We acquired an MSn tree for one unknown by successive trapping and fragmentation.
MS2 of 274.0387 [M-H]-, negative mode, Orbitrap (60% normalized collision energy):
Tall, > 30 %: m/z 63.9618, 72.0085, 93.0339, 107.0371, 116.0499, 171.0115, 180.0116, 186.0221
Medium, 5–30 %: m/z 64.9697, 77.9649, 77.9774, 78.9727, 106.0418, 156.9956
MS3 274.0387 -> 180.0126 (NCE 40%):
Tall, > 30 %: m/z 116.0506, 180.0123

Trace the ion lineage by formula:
C10H12NO6S- -(C2H6O4)-> C8H6NO2S-
Give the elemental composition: C10H13NO6S
State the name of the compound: (2R)-3-hydroxy-2-(2-methoxybenzenesulfonamido)propanoic acid
Which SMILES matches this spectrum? COc1ccccc1S(=O)(=O)NC(CO)C(=O)O
